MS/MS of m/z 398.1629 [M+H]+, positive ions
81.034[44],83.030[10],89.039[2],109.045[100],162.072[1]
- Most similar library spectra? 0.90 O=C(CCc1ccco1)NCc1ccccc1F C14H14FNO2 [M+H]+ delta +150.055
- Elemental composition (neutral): C20H20FN5O3
- Which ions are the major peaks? 109.045 C7H6F+
- Substructure-indicative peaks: 109.045 = fluorobenzyl
- What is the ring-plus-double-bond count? 13
- Connectivity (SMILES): Cc1c(NC(=O)C2CC(=O)N(Cc3ccco3)C2)nnn1Cc1ccccc1F
- Instrument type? Bruker timsTOF Pro 2
- CE: 60 eV
- Collision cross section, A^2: 187.4
